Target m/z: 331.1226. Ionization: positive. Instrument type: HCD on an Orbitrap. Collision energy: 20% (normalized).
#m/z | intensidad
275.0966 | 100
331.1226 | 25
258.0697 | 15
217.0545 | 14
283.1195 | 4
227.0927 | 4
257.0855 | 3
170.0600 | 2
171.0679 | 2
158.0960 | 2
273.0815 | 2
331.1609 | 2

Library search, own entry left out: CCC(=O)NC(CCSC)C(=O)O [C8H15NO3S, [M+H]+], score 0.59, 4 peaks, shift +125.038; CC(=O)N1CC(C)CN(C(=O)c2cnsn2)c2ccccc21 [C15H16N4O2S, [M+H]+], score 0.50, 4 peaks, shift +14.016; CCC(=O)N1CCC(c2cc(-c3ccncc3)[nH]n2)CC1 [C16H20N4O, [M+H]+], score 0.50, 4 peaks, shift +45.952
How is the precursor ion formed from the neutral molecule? [M+H]+
Calc. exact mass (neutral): 330.1150
Formulas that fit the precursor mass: C16H24ClO3P (+0.5 ppm), C16H18N4O2S (+0.8 ppm), C12H23FO7S (+1.4 ppm), C11H18F4N4OS (+4.8 ppm), C15H22O6S (+4.9 ppm); 31 CHNOPSFCl formulas within 5 ppm
Which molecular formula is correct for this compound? C16H18N4O2S
Losses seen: CH4S (methanethiol) to 283.1195
Compound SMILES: CCC1Oc2nc(SC)nnc2-c2ccccc2N1C(=O)CC
